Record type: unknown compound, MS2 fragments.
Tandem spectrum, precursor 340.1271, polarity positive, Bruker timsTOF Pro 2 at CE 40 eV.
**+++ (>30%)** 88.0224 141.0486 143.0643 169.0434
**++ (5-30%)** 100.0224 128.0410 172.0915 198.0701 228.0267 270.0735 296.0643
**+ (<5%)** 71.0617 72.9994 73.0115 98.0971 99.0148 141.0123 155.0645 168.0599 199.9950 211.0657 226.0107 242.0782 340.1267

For [M+H]+ the neutral molecule weighs 340.1271 - 1.0073 = 339.1198.
Even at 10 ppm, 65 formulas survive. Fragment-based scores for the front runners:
C14H21N5OS2 +3.2 ppm, 100%
C13H23ClFN3O2S +4.3 ppm, 94%
C12H23FN3O3PS +4.9 ppm, 100%
C11H19F2N5O3S +6.4 ppm, 100%
Tie-break: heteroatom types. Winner C14H21N5OS2 (+3.2 ppm, RDBE 7); runner-up C11H19F2N5O3S needs more element kinds.
With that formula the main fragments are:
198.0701 C8H12N3OS+, loss of C6H10N2S
169.0434 C7H9N2OS+, loss of C7H13N3S
143.0643 C6H11N2S+, loss of C8H11N3OS
141.0486 C6H9N2S+, loss of C8H13N3OS
128.0410 C5H8N2S+, loss of C9H14N3OS
Parts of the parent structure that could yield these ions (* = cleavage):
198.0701 *C(=O)Nc1nnc(C(CC)CC)s1
169.0434 *C(=O)c1sc(N(C)C)nc1C
143.0643 *c1sc(N(C)C)nc1C
141.0486 *c1sc(N(C)C)nc1C
Record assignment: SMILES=CCC(CC)c1nnc(NC(=O)c2sc(N(C)C)nc2C)s1; formula=C14H21N5OS2
